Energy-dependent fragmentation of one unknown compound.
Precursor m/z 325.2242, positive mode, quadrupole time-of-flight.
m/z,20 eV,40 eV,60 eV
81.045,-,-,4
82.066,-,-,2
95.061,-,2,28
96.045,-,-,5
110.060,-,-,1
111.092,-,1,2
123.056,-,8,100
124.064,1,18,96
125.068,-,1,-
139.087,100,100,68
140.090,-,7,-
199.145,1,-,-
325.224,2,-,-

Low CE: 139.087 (C7H11N2O+) most intense. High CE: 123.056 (C6H7N2O+) most intense.
ADDUCT	[M+H]+
FORMULA	C16H28N4O3
SMILES	COc1c(CN2CCCC(O)(CC(=O)N(C)C)C2)c(C)nn1C
